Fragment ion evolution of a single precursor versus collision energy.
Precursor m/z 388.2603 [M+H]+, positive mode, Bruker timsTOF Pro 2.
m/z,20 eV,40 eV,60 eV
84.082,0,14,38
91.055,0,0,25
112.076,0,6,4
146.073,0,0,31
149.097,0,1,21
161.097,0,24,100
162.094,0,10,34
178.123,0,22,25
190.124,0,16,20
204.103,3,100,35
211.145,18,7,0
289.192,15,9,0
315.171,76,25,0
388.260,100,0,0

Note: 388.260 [C22H34N3O3+] is the top peak at low CE, replaced by 161.097 [C11H13O+] once the energy is high.
Fragments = 315.171 C18H23N2O3+, 289.192 C17H25N2O2+, 211.145 C11H19N2O2+, 204.103 C12H14NO2+, 190.124 C12H16NO+, 178.123 C11H16NO+, 162.094 C10H12NO+, 161.097 C11H13O+
Formula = C22H33N3O3
Smiles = COc1cccc2c1CCN(C(=O)C1CCCN(C(=O)NCC(C)C)C1)CC2
